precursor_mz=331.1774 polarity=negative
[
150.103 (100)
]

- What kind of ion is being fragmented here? [M-H]-
- Identify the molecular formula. C17H24N4O3
- Compound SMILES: COCC(NC(=O)N1CCC(c2c[nH]cn2)CC1)c1ccc(C)o1
- Instrument: Bruker timsTOF Pro 2
- Collision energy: 20 eV
- CCS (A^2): 192.8
